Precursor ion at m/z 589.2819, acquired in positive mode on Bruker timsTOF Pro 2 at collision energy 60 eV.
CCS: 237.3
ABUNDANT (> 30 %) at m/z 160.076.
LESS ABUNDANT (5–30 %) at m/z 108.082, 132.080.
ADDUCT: [2M+H]+
FORMULA: C18H18N2O2
FRAGMENTS: 160.076 C10H10NO+, 132.080 C9H10N+, 108.082 C7H10N+
SMILES: CN(C(=O)C1CC(=O)N(C)c2ccccc21)c1ccccc1
